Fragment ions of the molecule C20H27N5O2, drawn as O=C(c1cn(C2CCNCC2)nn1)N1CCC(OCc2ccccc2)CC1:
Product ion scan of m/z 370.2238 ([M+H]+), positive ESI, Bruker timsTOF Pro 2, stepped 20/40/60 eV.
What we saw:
* (82.0664, 234) C5H8N+
* (84.0818, 999) C5H10N+
* (91.0553, 848) C7H7+
* (122.0610, 21) C7H8NO+
* (123.0924, 21)
* (151.0874, 187)
* (153.1029, 69)
* (179.0937, 28) C8H11N4O+
* (190.1236, 55) C12H16NO+
* (192.1389, 538) C12H18NO+
* (195.0890, 31) C8H11N4O2+
* (241.1351, 28)
* (259.1444, 62)
* (262.1665, 139) C13H20N5O+
* (287.1523, 839) C15H19N4O2+
* (370.2248, 923) C20H28N5O2+
Collision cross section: 193.4
